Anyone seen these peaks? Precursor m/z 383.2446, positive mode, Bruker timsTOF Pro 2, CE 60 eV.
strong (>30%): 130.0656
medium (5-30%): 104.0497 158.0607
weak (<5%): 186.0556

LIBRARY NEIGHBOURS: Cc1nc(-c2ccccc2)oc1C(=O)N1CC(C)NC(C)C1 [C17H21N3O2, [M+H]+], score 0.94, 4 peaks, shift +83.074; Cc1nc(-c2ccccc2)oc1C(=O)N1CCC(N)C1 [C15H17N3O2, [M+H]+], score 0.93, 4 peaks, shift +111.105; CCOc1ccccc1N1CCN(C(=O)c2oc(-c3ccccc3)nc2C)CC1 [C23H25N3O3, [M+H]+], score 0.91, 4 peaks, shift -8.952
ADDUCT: [M+H]+
FORMULA: C22H30N4O2
SMILES: c1ccccc1-c1nc(C)c(C(=O)N2CCC(CN3CCN(C)CC3)CC2)o1
